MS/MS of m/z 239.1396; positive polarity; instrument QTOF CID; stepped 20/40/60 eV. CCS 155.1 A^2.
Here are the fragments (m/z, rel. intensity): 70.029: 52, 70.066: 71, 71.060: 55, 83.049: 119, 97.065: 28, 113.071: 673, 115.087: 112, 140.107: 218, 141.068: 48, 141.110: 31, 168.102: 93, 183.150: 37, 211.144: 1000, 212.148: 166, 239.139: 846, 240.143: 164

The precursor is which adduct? [M+H-H2O]+. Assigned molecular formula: C12H20N2O4. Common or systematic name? 3,3-dimethyl-5-(2-methyl-3-oxopiperazin-1-yl)-5-oxopentanoic acid. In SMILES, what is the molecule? CC1C(=O)NCCN1C(=O)CC(C)(C)CC(=O)O.
